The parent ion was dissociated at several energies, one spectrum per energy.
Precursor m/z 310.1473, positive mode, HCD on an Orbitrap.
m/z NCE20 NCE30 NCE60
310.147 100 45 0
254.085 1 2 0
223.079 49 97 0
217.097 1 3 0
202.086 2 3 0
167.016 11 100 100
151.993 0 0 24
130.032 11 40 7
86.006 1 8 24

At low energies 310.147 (C16H24NO3S+) dominates the spectrum; 167.016 (C8H7O2S+) does so at high energies.
ADDUCT: [M+H]+
FRAGMENTS: 223.079 C12H15O2S+, 167.016 C8H7O2S+, 130.032 C5H8NOS+, 86.006 C3H4NS+
FORMULA: C16H23NO3S
SMILES: CCCCOc1ccc(C(=S)N2CCOCC2)cc1OC
